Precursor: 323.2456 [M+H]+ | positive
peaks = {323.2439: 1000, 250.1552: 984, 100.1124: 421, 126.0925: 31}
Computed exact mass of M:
322.2369
Empirical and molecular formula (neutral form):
C17H30N4O2
List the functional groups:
alcohol; tertiary amine; piperidine
Tentative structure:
CCN(CC)CCN1CCCC(O)(Cc2nc(C3CC3)no2)C1
Instrument:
Bruker timsTOF Pro 2
Collision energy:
20 eV
Collision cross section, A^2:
177.2
